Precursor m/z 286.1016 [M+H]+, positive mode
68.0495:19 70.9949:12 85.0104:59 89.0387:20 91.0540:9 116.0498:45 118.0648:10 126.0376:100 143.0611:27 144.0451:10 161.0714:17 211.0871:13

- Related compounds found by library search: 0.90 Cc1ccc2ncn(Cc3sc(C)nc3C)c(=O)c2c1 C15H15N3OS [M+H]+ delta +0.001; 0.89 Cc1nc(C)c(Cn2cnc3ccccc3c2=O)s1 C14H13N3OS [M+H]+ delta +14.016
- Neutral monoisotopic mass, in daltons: 285.0936
- Give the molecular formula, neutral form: C15H15N3OS
- Best-matching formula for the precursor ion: C15H16N3OS+
- Connectivity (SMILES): Cc1nc(C)c(Cn2cnc3c(C)cccc3c2=O)s1
- Instrument: Bruker timsTOF Pro 2
- Energy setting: 60 eV
- CCS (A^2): 168.7
